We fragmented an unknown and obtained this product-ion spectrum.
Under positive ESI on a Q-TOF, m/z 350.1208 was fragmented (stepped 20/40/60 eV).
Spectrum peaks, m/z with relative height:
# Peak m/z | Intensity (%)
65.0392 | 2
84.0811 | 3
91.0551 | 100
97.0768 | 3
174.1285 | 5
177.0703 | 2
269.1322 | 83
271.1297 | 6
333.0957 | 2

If [M+NH4]+ is correct, the neutral compound is 350.1208 - 18.0338 = 332.0870 Da.
Taking C13H20N2O4S2 from the 87 candidates at 10 ppm (+1.6 ppm error, RDBE 5).
How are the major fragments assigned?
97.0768 C5H9N2+, loss of C8H15NO4S2
91.0551 C7H7+, loss of C6H17N3O4S2; benzyl/tropylium
84.0811 C5H10N+, loss of C8H14N2O4S2; tetrahydropyridinium (piperidine type)
Which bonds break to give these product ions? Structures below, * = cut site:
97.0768 *NC1CCCN(*)C1
91.0551 *Cc1ccccc1
84.0811 *C1CCCN(*)C1
Formula C13H20N2O4S2 - structure CS(=O)(=O)NC1CCCN(S(=O)(=O)Cc2ccccc2)C1.
